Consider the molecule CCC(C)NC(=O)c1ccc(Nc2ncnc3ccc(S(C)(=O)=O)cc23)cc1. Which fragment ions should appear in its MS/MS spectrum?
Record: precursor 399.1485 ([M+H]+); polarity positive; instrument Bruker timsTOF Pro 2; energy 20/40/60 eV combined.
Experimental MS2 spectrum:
(220.088 12) <C14H10N3+> | (221.096 49) | (247.077 3) | (264.102 3) | (300.081 25) <C15H14N3O2S+> | (326.061 14) <C16H12N3O3S+> | (343.087 4) <C16H15N4O3S+> | (399.151 100) <C20H23N4O3S+>
Ion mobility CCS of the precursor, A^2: 214.1
